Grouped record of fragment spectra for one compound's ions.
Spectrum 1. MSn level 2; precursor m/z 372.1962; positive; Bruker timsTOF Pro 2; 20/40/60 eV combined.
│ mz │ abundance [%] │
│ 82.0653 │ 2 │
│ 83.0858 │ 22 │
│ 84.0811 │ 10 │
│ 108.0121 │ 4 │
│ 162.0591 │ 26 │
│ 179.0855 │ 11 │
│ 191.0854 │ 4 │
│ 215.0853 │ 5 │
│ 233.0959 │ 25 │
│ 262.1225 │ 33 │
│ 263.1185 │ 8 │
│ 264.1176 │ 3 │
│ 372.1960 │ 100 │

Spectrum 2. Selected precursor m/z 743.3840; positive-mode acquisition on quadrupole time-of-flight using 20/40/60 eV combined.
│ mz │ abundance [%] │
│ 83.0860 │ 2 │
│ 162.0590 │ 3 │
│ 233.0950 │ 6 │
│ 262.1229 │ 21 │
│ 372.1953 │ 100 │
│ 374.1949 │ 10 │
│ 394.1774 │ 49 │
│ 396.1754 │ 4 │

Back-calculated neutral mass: 371.1889 from 372.1962 as [M+H]+; 371.1884 from 743.3840 as [2M+H]+.
Question: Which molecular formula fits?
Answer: C17H29N3O4S
Question: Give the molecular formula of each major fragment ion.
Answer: from the [M+H]+ precursor, 262.1225 C10H20N3O3S+, 162.0591 C6H12NO2S+, 108.0121 C2H6NO2S+, 84.0811 C5H10N+, 83.0858 C6H11+
Question: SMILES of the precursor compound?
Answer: CS(=O)(=O)N1CCC(CNC(=O)C2CN(C(=O)C3CCCCC3)C2)C1
